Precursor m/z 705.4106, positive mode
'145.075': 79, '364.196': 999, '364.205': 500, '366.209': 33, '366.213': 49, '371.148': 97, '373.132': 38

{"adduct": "[2M+Na]+", "neutral_mass": "341.2103", "formula": "C20H27N3O2", "smiles": "Cc1cc2cc(CN3CCC(N4CCCNC4=O)CC3)oc2cc1C", "instrument": "Bruker timsTOF Pro 2", "collision_energy": "60 eV", "ccs": "257.5"}
